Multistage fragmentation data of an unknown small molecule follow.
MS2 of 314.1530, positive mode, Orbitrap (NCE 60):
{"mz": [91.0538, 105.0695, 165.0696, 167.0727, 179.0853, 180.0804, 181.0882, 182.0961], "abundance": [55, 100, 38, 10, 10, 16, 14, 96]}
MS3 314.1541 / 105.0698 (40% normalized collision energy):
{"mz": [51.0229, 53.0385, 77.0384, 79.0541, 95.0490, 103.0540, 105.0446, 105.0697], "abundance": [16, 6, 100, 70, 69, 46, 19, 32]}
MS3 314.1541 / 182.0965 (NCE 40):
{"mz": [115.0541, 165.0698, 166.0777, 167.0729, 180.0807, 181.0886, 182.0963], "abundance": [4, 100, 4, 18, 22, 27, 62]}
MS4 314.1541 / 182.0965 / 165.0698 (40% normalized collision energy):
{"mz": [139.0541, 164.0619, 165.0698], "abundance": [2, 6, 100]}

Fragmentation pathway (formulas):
C22H20NO+, minus C14H11NO gives C8H9+
C22H20NO+, minus C9H8O gives C13H12N+, minus H3N gives C13H9+
Ion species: [M+H]+
Molecular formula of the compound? C22H19NO
Annotation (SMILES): O=C(CCc1ccccc1)Nc1ccc2c(c1)Cc1ccccc1-2
